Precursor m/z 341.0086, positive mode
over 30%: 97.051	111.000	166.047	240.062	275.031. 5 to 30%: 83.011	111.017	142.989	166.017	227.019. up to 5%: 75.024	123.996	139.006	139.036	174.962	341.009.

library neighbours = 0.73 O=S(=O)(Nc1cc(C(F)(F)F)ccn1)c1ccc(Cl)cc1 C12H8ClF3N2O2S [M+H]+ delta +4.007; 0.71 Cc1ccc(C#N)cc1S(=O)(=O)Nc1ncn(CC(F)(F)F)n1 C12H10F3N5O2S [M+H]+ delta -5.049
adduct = [M+H]+
formula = C10H8ClF3N4O2S
rdbe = 7
smiles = O=S(=O)(Nc1ncn(CC(F)(F)F)n1)c1ccc(Cl)cc1
instrument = Bruker timsTOF Pro 2
collision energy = 40 eV
ccs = 169.7
